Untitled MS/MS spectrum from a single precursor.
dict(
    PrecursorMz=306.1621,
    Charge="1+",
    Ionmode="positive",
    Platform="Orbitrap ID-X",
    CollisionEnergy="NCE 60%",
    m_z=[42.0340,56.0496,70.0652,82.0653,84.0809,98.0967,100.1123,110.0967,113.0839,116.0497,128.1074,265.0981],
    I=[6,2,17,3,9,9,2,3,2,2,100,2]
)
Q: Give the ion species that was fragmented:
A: [M+H]+
Q: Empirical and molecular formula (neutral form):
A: C16H20FN3O2
Q: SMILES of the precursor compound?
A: Cc1cc(-c2noc(C(C)N3CCOC(C)C3)n2)ccc1F
